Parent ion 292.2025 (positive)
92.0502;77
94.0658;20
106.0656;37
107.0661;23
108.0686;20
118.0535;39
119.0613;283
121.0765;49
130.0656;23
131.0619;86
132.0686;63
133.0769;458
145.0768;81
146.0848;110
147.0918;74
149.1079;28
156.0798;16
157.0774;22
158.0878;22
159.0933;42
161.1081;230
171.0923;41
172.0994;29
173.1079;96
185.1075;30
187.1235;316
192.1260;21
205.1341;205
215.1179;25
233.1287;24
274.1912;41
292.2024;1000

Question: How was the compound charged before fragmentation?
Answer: [M+H]+
Question: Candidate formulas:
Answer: C16H25N3O2 (+1.9 ppm), C15H30ClNO2 (-4.4 ppm), C11H26ClN7 (+4.8 ppm), C9H22FN9O (+7.2 ppm); 8 CHNOPSFCl formulas within 10 ppm
Question: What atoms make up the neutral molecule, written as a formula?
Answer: C16H25N3O2
Question: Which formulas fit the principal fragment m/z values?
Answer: 205.1341 C12H17N2O+, 187.1235 C12H15N2+, 173.1079 C11H13N2+, 161.1081 C10H13N2+, 146.0848 C9H10N2+, 133.0769 C8H9N2+, 131.0619 C8H7N2+, 119.0613 C7H7N2+
Question: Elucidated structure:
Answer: CCCNC(=O)CNc1ccccc1N1CCC(O)CC1
Question: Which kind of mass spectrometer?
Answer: Bruker timsTOF Pro 2
Question: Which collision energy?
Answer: stepped 20/40/60 eV
Question: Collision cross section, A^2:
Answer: 170.2
